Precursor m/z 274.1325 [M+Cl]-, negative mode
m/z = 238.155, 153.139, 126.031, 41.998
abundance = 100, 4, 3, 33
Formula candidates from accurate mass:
C12H21N3O2 (-1.2 ppm), C7H22ClN7 (+2.4 ppm)
What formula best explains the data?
C12H21N3O2
Observed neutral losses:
ClH (hydrogen chloride) to 238.155
Class-specific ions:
41.998 = cyanate
Class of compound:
Organoheterocyclic compounds > Diazines > Pyrimidines and pyrimidine derivatives
Molecular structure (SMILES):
CCCCCCCCNc1cc(=O)[nH]c(=O)[nH]1
MS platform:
Orbitrap ID-X, MSn scans merged into one pseudo-MS2
Which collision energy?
merged NCE 15/20/40/60
